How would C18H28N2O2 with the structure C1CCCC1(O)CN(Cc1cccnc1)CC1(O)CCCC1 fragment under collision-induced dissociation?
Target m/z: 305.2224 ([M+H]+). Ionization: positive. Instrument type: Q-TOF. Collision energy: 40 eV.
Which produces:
92.0497 100
81.0699 33
189.1392 28
110.0968 26
94.0655 25
98.0966 16
79.0544 10
120.0682 10
